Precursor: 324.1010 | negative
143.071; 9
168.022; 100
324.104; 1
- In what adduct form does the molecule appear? [M-H]-
- Theoretical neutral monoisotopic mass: 325.1081
- Which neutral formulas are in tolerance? C16H20ClNO4 (+0.6 ppm), C20H14F3N (+1.4 ppm), C12H21FNO6P (-2.4 ppm), C8H18F3N3O7 (-4.3 ppm), C15H17F2N3OS (+6.9 ppm); 55 CHNOPSFCl formulas within 10 ppm
- Deduce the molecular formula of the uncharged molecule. C16H20ClNO4
- Write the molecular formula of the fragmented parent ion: C16H19ClNO4-
- Detected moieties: carboxylic acid, amide, benzene ring, aryl chloride
- Identify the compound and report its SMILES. Cc1cc(Cl)cc(C(=O)NCC(C(=O)O)C2CCOCC2)c1
- Instrument: Bruker timsTOF Pro 2
- Energy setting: 40 eV
- Collision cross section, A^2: 181.4
